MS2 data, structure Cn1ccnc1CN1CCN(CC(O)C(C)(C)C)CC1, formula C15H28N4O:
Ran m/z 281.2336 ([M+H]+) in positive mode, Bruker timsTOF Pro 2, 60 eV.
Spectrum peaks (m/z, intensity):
      Mass  abundance        Ion
================================
    83.061         30    C4H7N2+
    86.061         10    C4H8NO+
    95.061         96    C5H7N2+
    97.076         36    C5H9N2+
    98.084        100   C5H10N2+
   100.077         25   C5H10NO+
   124.100         11   C7H12N2+
   143.119         12  C7H15N2O+
CCS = 166.8
